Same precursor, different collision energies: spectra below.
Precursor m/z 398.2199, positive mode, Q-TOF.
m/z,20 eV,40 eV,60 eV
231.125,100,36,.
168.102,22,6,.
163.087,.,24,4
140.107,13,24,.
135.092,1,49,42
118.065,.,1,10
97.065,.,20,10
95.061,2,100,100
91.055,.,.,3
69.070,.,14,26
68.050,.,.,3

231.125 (C12H15N4O+) rules the low-energy spectrum, and 95.061 (C5H7N2+) rules the high-energy one.
1. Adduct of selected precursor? [M+H]+
2. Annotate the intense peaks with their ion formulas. 231.125 C12H15N4O+; 168.102 C9H14NO2+; 163.087 C9H11N2O+; 140.107 C8H14NO+; 135.092 C8H11N2+; 118.065 C8H8N+; 97.065 C6H9O+; 95.061 C5H7N2+
3. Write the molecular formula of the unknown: C21H27N5O3
4. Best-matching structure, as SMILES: CC(NC(=O)C1CCCC1)C(=O)Nc1cccc(NC(=O)C(C)n2cccn2)c1
5. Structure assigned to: 2-(cyclopentylformamido)-N-{3-[2-(1H-pyrazol-1-yl)propanamido]phenyl}propanamide
